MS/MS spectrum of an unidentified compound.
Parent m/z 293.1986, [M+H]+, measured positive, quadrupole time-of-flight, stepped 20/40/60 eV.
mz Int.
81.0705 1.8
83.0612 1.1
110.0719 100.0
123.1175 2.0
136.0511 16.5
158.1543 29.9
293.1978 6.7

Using [M+H]+, the arithmetic 293.1986 - 1.0073 gives 292.1913 Da for M.
Taking C15H24N4O2 from the 11 candidates at 10 ppm (+4.8 ppm error, RDBE 6).
Fragment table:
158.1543 C9H20NO+, loss of C6H5N3O
136.0511 C6H6N3O+, loss of C9H19NO
110.0719 C5H8N3+, loss of C10H17NO2
Identified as 1-[2-(5,5-dimethyloxan-2-yl)ethyl]-3-(3-methylpyridazin-4-yl)urea (C15H24N4O2); SMILES: Cc1nnccc1NC(=O)NCCC1CCC(C)(C)CO1
